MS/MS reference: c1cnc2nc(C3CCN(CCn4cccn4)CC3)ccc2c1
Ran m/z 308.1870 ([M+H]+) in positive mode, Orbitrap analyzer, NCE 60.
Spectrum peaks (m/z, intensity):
MAJOR (over 30%): 197.107 [C13H13N2+]
MODERATE (5 to 30%): 171.092 [C11H11N2+], 169.076 [C11H9N2+], 195.092 [C13H11N2+], 183.092 [C12H11N2+], 168.068 [C11H8N2+], 182.084 [C12H10N2+], 131.060 [C8H7N2+], 110.096 [C7H12N+]
MINOR (up to 5%): 240.149 [C15H18N3+], 212.118 [C13H14N3+], 181.076 [C12H9N2+], 211.110 [C13H13N3+], 132.068 [C8H8N2+]
